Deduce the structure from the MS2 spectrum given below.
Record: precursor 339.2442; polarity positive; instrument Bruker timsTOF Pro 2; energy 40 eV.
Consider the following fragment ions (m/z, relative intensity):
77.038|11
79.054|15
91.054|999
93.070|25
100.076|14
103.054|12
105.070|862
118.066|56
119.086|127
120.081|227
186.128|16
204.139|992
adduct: [M+H]+
formula: C22H30N2O
groups: alcohol; secondary amine; tertiary amine; benzene ring; piperidine
smiles: CCC(NCc1ccccc1CN1CCC(O)CC1)c1ccccc1
